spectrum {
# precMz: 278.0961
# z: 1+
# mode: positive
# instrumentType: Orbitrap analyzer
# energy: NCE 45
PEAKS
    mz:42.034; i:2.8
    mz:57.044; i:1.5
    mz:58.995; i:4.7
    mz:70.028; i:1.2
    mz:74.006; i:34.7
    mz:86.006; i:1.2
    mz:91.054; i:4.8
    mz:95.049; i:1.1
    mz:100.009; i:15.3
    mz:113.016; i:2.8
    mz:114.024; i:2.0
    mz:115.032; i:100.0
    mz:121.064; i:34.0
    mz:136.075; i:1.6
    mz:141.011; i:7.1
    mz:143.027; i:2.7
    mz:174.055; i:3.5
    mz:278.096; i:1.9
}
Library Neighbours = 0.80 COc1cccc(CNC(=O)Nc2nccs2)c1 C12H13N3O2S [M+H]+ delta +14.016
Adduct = [M+H]+
Neutral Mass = 277.0885
Formula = C13H15N3O2S
Groups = amide; methoxy; benzene ring; thiazole
Smiles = CNc1ncc(C(=O)NCc2cccc(OC)c2)s1
